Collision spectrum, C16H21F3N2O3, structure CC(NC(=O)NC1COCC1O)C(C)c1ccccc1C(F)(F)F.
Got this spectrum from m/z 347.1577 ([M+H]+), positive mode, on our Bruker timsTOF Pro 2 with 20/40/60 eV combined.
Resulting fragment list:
69.034 9
86.061 26
104.071 88
109.045 14
141.070 5
143.074 10
146.053 19
147.077 8
158.097 21
159.042 73
161.077 18
178.103 33
198.109 8
201.089 4
218.116 6
347.159 100
